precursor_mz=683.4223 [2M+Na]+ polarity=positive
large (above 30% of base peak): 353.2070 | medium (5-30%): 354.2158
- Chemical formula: C17H26N6O
- Give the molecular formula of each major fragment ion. 353.2070 C17H26N6NaO+
- Calc. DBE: 8
- Instrument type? Bruker timsTOF Pro 2
- Energy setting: 20/40/60 eV combined
- Collision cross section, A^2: 273.1
